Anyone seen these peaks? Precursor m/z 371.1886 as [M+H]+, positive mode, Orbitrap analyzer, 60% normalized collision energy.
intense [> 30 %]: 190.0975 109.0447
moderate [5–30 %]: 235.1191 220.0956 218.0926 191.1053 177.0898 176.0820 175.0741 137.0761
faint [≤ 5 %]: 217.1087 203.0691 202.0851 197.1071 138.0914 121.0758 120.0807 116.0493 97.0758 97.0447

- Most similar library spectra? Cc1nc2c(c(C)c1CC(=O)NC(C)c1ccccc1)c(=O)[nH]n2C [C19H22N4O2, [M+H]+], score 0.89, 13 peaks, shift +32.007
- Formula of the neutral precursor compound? C20H23FN4O2
- Major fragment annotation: 190.0975 C10H12N3O+; 176.0820 C9H10N3O+; 109.0447 C7H6F+
- Canonical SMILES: Cc1nc2c(c(C)c1CC(=O)NC(C)(C)c1ccc(F)cc1)c(=O)[nH]n2C
